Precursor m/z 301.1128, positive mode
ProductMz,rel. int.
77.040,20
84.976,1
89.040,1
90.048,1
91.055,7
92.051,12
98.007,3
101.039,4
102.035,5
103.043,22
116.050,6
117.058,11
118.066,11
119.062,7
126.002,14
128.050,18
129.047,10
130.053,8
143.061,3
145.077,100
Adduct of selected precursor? [M+H]+. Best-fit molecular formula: C15H16N4OS. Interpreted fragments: 145.077 C9H9N2+, 129.047 C5H9N2S+, 128.050 C9H6N+, 126.002 C5H4NOS+, 77.040 C6H5+. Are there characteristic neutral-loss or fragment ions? 77.040 = phenyl. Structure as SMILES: Cc1nc(C(=O)N(C)Cc2nc3ccccc3n2C)cs1. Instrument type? Bruker timsTOF Pro 2. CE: 60 eV. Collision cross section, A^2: 170.7.
